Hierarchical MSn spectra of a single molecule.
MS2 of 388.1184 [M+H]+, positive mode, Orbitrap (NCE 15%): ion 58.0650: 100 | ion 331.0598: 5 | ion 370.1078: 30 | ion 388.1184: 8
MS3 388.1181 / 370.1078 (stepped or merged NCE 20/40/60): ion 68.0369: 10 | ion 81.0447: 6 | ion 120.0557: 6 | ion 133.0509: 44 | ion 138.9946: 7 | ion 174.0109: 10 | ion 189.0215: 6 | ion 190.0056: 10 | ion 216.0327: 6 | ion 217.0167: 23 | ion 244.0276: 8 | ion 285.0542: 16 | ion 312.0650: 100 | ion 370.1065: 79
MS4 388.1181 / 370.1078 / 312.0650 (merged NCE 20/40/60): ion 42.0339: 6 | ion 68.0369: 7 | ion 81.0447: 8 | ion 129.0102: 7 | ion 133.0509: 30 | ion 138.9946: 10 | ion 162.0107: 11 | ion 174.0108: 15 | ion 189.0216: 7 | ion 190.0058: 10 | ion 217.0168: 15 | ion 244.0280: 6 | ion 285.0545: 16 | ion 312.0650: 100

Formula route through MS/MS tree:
C18H19ClN5O3+, minus H2O gives C18H17ClN5O2+, minus C3H6O gives C15H11ClN5O+
1. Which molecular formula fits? C18H18ClN5O3
2. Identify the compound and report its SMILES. CC(CO)NC(=O)c1cc(-c2ccc(Cl)cc2)nn(-c2cnn(C)c2)c1=O
